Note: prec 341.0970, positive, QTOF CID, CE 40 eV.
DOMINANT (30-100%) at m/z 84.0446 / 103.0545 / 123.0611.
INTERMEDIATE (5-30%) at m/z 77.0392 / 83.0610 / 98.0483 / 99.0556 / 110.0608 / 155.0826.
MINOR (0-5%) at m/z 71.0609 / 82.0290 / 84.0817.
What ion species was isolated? [M+H]+
Determine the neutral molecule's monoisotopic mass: 340.0893
MolecularFormula: C15H17FN2O4S
What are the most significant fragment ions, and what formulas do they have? 123.0611 C8H8F+, 103.0545 C8H7+, 99.0556 C4H7N2O+, 84.0446 C4H6NO+, 83.0610 C4H7N2+
Unsaturation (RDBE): 8
Suggested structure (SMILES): O=C(Nc1cc(C)no1)C(C)S(=O)(=O)C(C)c1ccc(F)cc1
